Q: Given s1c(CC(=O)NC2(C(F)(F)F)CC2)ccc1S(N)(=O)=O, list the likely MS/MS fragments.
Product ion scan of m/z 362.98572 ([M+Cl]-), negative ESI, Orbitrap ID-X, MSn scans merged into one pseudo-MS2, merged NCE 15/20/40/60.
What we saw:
[61.97042] 20.0 "NOS-"; [63.96229] 12.9 "O2S-"; [77.96534] 29.8 "NO2S-"; [78.97318] 6.8 "HNO2S-"; [79.98096] 82.5 "H2NO2S-"
[94.99595] 9.5 "C5H3S-"; [97.01157] 2.2 "C5H5S-"; [113.00663] 2.1; [175.98405] 35.4 "C5H6NO2S2-"; [327.00834] 100.0 "C10H10F3N2O3S2-"
[362.98534] 5.2
